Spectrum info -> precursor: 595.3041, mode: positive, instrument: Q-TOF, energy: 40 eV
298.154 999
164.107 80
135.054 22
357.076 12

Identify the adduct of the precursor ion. [2M+H]+. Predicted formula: C17H19N3O2. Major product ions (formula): 298.154 C17H20N3O2+; 164.107 C10H14NO+. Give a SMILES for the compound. O=C(NCc1cccnc1)N1CCCC1c1ccc(O)cc1.
